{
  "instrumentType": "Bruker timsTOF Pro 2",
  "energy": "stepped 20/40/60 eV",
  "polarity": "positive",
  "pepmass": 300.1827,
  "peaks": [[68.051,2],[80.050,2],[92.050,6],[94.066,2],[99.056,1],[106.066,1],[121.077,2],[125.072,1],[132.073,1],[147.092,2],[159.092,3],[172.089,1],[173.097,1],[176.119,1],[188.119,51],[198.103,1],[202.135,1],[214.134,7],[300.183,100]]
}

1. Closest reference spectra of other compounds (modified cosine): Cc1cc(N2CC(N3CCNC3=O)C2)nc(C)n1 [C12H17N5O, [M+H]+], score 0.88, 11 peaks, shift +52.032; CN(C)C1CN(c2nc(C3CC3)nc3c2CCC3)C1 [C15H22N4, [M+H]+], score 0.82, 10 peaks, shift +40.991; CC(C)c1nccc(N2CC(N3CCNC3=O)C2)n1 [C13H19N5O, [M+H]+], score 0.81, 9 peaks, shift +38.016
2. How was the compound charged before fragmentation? [M+H]+
3. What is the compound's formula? C16H21N5O
4. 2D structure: O=C1NCCN1C1CN(c2cc(C3CC3)nc(C3CC3)n2)C1
